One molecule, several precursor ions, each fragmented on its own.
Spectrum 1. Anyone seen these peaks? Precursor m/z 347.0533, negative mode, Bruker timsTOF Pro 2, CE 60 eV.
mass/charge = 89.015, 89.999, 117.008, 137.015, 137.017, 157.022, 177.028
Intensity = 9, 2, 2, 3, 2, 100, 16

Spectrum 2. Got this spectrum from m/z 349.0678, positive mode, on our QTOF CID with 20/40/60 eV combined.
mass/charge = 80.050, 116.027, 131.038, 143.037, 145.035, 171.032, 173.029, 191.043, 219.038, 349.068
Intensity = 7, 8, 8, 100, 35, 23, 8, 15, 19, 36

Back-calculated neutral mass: 348.0606 from 347.0533 as [M-H]-, 348.0605 from 349.0678 as [M+H]+.
{"formula": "C13H12ClF3N4O2", "fragments": "from the [M+H]+ precursor, 219.038 C8H6F3N2O2+, 191.043 C7H6F3N2O+, 171.032 C7H8ClN2O+", "smiles": "Cc1nn(CC(=O)Nc2cc(C(F)(F)F)c[nH]c2=O)c(C)c1Cl", "name": "2-(4-chloro-3,5-dimethyl-1H-pyrazol-1-yl)-N-[2-oxo-5-(trifluoromethyl)-1,2-dihydropyridin-3-yl]acetamide"}
